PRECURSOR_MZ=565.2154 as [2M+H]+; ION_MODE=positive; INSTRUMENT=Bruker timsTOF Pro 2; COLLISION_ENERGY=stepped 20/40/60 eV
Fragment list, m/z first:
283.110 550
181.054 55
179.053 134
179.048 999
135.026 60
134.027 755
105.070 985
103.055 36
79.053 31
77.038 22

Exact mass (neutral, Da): 282.1038
Elemental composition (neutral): C13H18N2O3S
Annotated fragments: 283.110 C13H19N2O3S+; 179.048 C5H11N2O3S+; 134.027 C4H8NO2S+; 105.070 C8H9+; 103.055 C8H7+; 79.053 C6H7+
Canonical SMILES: CC(NC(=O)CN1CCCS1(=O)=O)c1ccccc1
